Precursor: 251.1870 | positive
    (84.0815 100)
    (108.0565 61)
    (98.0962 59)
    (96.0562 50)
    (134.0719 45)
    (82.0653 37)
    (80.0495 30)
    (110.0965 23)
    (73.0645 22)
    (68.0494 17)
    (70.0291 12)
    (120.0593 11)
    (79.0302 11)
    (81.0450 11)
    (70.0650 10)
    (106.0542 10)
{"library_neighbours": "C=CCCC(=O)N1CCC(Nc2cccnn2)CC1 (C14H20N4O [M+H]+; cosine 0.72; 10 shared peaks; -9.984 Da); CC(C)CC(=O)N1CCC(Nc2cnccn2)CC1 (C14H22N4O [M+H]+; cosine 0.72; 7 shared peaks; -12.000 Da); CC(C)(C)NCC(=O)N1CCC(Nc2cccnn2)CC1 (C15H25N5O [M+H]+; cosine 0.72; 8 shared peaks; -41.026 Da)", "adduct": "[M+H]+", "formula": "C13H22N4O", "fragments": "134.0719 C7H8N3+, 108.0565 C5H6N3+, 98.0962 C6H12N+, 96.0562 C4H6N3+, 84.0815 C5H10N+", "rdbe": "5", "groups": "alcohol; tertiary amine; piperidine", "smiles": "CCC(O)CN1CCC(Nc2cccnn2)CC1", "instrument": "Bruker timsTOF Pro 2", "collision_energy": "60 eV", "ccs": "154.5"}
